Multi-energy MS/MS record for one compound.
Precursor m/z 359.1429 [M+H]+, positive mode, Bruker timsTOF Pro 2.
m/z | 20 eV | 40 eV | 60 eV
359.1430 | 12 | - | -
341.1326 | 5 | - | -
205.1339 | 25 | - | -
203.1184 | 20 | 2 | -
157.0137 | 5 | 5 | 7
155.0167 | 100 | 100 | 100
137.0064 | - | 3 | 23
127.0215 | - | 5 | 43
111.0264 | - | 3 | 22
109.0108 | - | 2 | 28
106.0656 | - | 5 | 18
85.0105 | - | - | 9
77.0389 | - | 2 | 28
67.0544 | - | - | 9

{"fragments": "205.1339 C12H17N2O+; 203.1184 C12H15N2O+; 155.0167 C7H7O2S+; 137.0064 C7H5OS+; 127.0215 C6H7OS+; 111.0264 C6H7S+; 109.0108 C6H5S+; 106.0656 C7H8N+", "formula": "C19H22N2O3S", "smiles": "C1CC(N(CC)Cc2cc(C(=O)O)sc2C)C(=O)N1c1ccccc1"}
